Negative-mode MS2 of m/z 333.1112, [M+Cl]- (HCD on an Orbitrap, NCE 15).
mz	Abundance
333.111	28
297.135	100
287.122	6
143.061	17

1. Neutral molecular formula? C16H18N4O2
2. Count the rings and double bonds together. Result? 10
3. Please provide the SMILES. O=C(NCC(=O)N1CCCC1)Nc1ccc2cnccc2c1
